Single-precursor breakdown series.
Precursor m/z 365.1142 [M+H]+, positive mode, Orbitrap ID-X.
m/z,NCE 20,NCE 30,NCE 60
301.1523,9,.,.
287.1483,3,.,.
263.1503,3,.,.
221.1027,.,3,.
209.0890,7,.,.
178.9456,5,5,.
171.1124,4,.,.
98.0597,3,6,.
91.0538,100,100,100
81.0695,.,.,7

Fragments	91.0538 C7H7+
Formula	C15H19F3N2O3S
Smiles	O=C(CCC(F)(F)F)N1CCN(S(=O)(=O)Cc2ccccc2)CC1
